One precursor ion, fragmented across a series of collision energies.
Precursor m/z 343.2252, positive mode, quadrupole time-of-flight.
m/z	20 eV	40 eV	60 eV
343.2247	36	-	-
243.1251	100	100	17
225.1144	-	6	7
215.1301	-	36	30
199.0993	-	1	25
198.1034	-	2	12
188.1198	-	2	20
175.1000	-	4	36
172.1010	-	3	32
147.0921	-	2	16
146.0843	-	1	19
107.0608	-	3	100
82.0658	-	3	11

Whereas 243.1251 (C13H15N4O+) is the most intense fragment under gentle conditions, 107.0608 (C6H7N2+) prevails under harsh ones.
The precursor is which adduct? [M+H]+. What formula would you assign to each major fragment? 243.1251 C13H15N4O+; 215.1301 C12H15N4+; 199.0993 C11H11N4+; 198.1034 C12H12N3+; 188.1198 C11H14N3+; 175.1000 C9H11N4+; 107.0608 C6H7N2+; 82.0658 C5H8N+. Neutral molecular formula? C18H26N6O. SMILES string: Cc1cc(C)nc(-n2cc(C(=O)N3CCCNCC3)c(C(C)C)n2)n1. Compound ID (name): 1-[1-(4,6-dimethylpyrimidin-2-yl)-3-(propan-2-yl)-1H-pyrazole-4-carbonyl]-1,4-diazepane.
